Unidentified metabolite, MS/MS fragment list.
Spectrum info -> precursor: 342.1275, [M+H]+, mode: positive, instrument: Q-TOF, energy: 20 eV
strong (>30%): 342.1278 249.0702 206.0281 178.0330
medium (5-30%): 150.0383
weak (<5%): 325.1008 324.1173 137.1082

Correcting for [M+H]+, the parent compound comes out at 342.1275 - 1.0073 = 341.1202 Da.
Formula: C18H19N3O2S, +1.2 ppm, RDBE 11 (one of 62 candidates at 10 ppm).
Fragment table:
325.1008 C18H17N2O2S+, loss of ammonia (H3N)
249.0702 C12H13N2O2S+, loss of C6H7N
206.0281 C10H8NO2S+, loss of C8H12N2
178.0330 C9H8NOS+, loss of C9H12N2O
150.0383 C8H8NS+, loss of C10H12N2O2
137.1082 C8H13N2+, loss of C10H7NO2S
For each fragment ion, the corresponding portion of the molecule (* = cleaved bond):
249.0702 *CCNC(=O)CN1C(=O)CSc2ccccc21
206.0281 *C(=O)CN1C(=O)CSc2ccccc21
178.0330 *CN1C(=O)CSc2ccccc21
137.1082 *NCCNc1ccccc1
The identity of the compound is C1(=O)CSc2ccccc2N1CC(=O)NCCNc1ccccc1, formula C18H19N3O2S.
